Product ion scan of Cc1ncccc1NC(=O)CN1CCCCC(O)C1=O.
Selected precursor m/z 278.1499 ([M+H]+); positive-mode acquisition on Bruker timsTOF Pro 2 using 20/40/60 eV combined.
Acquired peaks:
82.066 9 C5H8N+
85.065 8 C5H9O+
109.077 100 C6H9N2+
114.092 46 C6H12NO+
135.056 6 C7H7N2O+
142.087 55 C7H12NO2+
170.082 63 C8H12NO3+
278.150 64 C14H20N3O3+
